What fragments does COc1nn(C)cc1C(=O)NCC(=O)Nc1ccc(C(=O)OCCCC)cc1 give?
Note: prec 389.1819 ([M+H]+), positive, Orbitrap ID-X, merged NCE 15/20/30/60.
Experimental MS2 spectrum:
data = [(71.0600, 0.04), (139.0498, 1.00), (168.0766, 0.23), (196.0716, 0.71)]
